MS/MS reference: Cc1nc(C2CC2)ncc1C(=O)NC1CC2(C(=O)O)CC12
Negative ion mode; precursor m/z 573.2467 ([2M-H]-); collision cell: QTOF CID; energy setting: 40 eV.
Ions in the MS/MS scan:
**STRONG [> 30 %]** 286.1196 242.1302
**MEDIUM [5–30 %]** 176.0830 133.0770
**WEAK [≤ 5 %]** 199.0874 186.0677
Collision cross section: 243.9
